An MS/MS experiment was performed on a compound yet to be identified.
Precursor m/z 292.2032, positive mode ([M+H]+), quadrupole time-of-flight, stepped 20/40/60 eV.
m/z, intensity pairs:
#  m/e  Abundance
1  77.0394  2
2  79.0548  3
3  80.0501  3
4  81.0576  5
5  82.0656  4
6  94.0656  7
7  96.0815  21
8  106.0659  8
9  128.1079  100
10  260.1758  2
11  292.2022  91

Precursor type [M+H]+; M(neutral) = 292.2032 - 1.0073 = 291.1959 Da.
10 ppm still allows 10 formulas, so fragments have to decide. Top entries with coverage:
C9H25N9S +1.9 ppm, 92%
C16H25N3O2 +4.3 ppm, 100%
C11H23F2N7 -8.2 ppm, 92%
C9H22FN9O +9.6 ppm, 93%
Given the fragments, C16H25N3O2 is the most plausible formula (+4.3 ppm; RDBE 6).
The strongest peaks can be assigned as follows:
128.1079 C7H14NO+, loss of C9H12N2O
106.0659 C7H8N+, loss of C9H18N2O2
96.0815 C6H10N+, loss of C10H16N2O2
94.0656 C6H8N+, loss of C10H18N2O2
81.0576 C5H7N+, loss of C11H19N2O2
Fragment-to-structure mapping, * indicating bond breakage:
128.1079 *CC1CC(OC)CN1C
106.0659 *c1cc(CC)ccn1
96.0815 *CC1CC(*)CN1C
81.0576 *C1CC(*)N(C)C1
Here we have 4-ethyl-N-{[(2S,4S)-4-methoxy-1-methylpyrrolidin-2-yl]methyl}-N-methylpyridine-2-carboxamide, C16H25N3O2, whose SMILES is C1(CN(C)C(=O)c2cc(CC)ccn2)CC(OC)CN1C.
